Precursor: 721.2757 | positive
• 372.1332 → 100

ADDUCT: [2M+Na]+
NEUTRAL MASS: 349.1426
FORMULA: C20H19N3O3
INSTRUMENT: Bruker timsTOF Pro 2
COLLISION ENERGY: 20 eV
CCS: 254.7
